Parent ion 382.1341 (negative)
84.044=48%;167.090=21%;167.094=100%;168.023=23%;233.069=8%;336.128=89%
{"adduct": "[M+HCOO]-", "neutral_mass": "337.1350", "candidate_formulas": "C14H24FNO5S (-0.1 ppm), C16H21FN3O2P (+1.1 ppm), C15H17F2N5O2 (+2.6 ppm), C13H25FN3O2PS (-8.9 ppm); 50 CHNOPSFCl formulas within 10 ppm", "formula": "C15H17F2N5O2", "fragments": "336.128 C15H16F2N5O2-; 167.094 C7H11N4O-; 84.044 C4H6NO-", "smiles": "Cn1cnnc1C1CN(C(=O)NCc2cc(F)ccc2F)CCO1", "instrument": "Bruker timsTOF Pro 2", "collision_energy": "20 eV", "ccs": "186.1"}
